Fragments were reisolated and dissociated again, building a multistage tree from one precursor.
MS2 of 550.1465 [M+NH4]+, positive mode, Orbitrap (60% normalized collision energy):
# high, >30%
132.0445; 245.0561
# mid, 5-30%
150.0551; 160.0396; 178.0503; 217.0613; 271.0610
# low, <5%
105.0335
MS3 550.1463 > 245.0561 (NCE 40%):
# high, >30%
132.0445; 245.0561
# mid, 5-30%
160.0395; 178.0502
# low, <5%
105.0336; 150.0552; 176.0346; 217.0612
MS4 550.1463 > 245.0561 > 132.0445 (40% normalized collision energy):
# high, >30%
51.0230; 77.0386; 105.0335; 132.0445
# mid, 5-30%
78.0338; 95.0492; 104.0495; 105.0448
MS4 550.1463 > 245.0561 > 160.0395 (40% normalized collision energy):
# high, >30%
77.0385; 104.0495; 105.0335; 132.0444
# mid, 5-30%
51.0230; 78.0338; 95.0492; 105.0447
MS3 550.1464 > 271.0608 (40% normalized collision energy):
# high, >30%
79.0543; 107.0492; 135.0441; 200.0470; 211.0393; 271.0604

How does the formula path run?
C27H24N3O10+ -(C15H15NO6)-> C12H9N2O4+ -(C4H3NO3)-> C8H6NO+
C27H24N3O10+ -(C15H15NO6)-> C12H9N2O4+ -(C3H3NO2)-> C9H6NO2+
C27H24N3O10+ -(C12H13N3O5)-> C15H11O5+
formula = C27H20N2O10
class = Benzenoids > Benzene and substituted derivatives > Diphenylethers
smiles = COc1ccc(C(=O)OC2C=COC=C3C=C4C(=O)N(C)C(=O)C(=O)N4C32)cc1Oc1cc(C=O)ccc1O
name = Dethiosecoemestrin
main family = Trichocomaceae
